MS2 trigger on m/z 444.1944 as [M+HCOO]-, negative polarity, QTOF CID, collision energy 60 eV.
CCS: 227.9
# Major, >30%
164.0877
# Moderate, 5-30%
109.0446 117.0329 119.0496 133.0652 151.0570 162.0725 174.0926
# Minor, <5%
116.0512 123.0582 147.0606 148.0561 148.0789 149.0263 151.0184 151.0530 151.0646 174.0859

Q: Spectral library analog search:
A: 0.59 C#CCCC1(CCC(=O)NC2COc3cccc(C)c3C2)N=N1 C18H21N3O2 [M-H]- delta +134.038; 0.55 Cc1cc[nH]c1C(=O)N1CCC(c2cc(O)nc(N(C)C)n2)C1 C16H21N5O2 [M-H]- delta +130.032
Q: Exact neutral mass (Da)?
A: 399.1958
Q: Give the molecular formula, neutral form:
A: C22H26FN3O3
Q: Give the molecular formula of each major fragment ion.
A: 164.0877 C10H11FN-, 151.0570 C9H8FO-, 133.0652 C9H9O-, 119.0496 C8H7O-, 109.0446 C7H6F-
Q: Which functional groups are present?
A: urea; benzene ring; pyridine; morpholine; aryl fluoride
Q: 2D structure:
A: Cc1cc(C2CN(C(=O)NCc3ccc(OCC4CC4)nc3)CCO2)ccc1F
